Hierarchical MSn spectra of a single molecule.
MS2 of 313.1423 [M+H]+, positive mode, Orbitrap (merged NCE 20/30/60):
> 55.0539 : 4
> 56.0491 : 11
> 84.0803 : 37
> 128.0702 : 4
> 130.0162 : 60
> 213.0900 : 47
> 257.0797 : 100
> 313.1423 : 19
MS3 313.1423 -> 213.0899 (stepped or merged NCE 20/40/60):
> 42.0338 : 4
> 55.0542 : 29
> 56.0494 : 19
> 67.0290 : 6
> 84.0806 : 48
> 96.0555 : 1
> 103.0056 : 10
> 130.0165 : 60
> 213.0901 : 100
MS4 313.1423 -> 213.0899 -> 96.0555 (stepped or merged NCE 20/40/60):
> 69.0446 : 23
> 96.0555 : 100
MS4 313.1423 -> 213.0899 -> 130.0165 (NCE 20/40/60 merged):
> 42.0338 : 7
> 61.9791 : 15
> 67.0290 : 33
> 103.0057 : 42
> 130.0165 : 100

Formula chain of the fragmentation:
C14H22ClN4O2+ -(C5H8O2)-> C9H14ClN4+ -(C5H8ClN)-> C4H6N3+
C14H22ClN4O2+ -(C5H8O2)-> C9H14ClN4+ -(C5H9N)-> C4H5ClN3+
{"formula": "C14H21ClN4O2", "smiles": "CC(C)(C)OC(=O)N1CCC(Nc2cc(Cl)ncn2)CC1"}
